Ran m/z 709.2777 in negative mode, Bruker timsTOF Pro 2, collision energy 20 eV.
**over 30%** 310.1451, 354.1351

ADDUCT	[2M-H]-
FORMULA	C20H21NO5
SMILES	COc1cccc(C(NC(=O)c2cccc(C3CCOC3)c2)C(=O)O)c1
